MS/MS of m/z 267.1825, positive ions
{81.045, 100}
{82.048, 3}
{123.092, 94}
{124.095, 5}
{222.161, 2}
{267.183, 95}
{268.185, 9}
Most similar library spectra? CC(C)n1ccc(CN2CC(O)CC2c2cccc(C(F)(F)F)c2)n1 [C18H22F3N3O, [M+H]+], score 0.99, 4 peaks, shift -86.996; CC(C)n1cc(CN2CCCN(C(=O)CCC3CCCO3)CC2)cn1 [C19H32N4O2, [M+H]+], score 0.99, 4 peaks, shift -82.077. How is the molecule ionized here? [M+H]+. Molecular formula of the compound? C13H22N4O2. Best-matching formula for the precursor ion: C13H23N4O2+. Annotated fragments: 123.092 C7H11N2+; 81.045 C4H5N2+. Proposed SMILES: CC(C)n1ccc(CN2CCCC(O)(C(N)=O)C2)n1. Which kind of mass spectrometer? Bruker timsTOF Pro 2. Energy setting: 20/40/60 eV combined. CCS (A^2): 162.6.
